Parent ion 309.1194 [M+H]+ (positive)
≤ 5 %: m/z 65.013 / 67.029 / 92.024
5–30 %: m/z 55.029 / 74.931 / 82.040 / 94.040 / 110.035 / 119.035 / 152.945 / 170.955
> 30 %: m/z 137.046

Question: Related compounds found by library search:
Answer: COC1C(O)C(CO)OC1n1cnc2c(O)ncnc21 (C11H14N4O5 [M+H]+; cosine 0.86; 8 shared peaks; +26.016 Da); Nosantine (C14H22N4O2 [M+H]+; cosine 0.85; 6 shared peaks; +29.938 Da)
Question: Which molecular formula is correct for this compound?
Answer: C13H16N4O5
Question: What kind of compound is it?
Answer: Purine nucleosides
Question: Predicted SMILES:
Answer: C(O)C1OC(n2cnc3c(=O)nc[nH]c32)C2OC(C)(C)OC12
Question: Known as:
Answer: 2',3'-O-Isopropylideneinosine
Question: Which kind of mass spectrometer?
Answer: Orbitrap ID-X, MSn scans merged into one pseudo-MS2
Question: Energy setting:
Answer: stepped or merged NCE 20/30/40/60
